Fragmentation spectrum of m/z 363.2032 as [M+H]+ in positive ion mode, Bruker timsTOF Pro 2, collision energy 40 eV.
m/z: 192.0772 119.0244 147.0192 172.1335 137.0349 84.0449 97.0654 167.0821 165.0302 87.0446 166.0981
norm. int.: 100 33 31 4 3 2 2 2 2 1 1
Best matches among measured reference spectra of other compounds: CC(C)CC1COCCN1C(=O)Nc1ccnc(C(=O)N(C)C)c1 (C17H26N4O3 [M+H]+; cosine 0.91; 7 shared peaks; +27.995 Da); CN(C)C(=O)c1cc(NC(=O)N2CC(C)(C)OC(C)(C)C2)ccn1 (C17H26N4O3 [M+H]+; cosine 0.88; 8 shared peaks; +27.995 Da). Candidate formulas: C18H32ClFN2S (+0.1 ppm), C18H26N4O4 (+1.4 ppm), C18H34O3S2 (+2.7 ppm), C12H27N8O3P (+4.3 ppm), C10H27FN6O7 (+9.4 ppm); 41 CHNOPSFCl formulas within 10 ppm. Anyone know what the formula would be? C18H26N4O4. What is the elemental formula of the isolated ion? C18H27N4O4+. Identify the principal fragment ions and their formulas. 192.0772 C9H10N3O2+; 172.1335 C9H18NO2+; 147.0192 C7H3N2O2+; 119.0244 C6H3N2O+. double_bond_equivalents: 8. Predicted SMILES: CC1CN(C(=O)Nc2ccnc(C(=O)N(C)C)c2)CC2(CCOCC2)O1.
